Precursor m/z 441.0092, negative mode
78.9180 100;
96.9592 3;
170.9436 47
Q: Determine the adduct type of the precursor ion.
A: [M-H]-
Q: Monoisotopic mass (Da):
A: 442.0164
Q: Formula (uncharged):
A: C20H15BrN2O5
Q: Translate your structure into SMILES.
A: O=C(NN=Cc1ccc(COc2ccc(Br)cc2)o1)c1ccc2c(c1)OCO2
Q: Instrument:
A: Orbitrap ID-X
Q: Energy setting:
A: NCE 60
